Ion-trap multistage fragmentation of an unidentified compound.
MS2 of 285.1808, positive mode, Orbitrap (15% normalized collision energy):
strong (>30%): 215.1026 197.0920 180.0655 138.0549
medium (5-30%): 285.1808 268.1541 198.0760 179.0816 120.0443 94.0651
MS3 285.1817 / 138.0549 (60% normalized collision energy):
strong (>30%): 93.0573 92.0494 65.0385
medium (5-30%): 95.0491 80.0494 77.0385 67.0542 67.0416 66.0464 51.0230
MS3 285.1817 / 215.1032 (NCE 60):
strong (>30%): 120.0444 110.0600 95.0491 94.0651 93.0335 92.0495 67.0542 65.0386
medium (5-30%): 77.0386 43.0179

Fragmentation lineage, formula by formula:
C14H25N2O4+, minus C7H17NO2 gives C7H8NO2+
C14H25N2O4+, minus C5H10 gives C9H15N2O4+
- Identify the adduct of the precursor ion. [M+H]+
- what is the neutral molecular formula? C14H24N2O4
- What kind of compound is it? Carboxylic acids and derivatives / Amino acids, peptides, and analogues
- Deduced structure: OC(=O)C1=CC(OC(CC)CC)C(NC(C)=O)C(N)C1
- Identified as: Oseltamivir acid
